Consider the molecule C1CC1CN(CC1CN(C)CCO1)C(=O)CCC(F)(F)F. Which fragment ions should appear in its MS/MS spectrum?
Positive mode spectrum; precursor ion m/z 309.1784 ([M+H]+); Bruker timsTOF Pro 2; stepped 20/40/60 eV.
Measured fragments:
peak_mz:309.1790, y:100.0, ion:C14H24F3N2O2+
peak_mz:114.0918, y:39.0, ion:C6H12NO+
peak_mz:255.1319, y:11.7, ion:C10H18F3N2O2+
peak_mz:112.0762, y:10.8, ion:C6H10NO+
peak_mz:210.1103, y:7.4, ion:C9H15F3NO+
peak_mz:185.1650, y:5.4, ion:C10H21N2O+
peak_mz:86.0965, y:5.3, ion:C5H12N+
peak_mz:84.0808, y:3.3, ion:C5H10N+
peak_mz:168.1387, y:3.2, ion:C10H18NO+
peak_mz:70.0652, y:2.8, ion:C4H8N+
peak_mz:100.0759, y:2.6, ion:C5H10NO+
peak_mz:96.0812, y:2.3, ion:C6H10N+
Collision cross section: 169.8
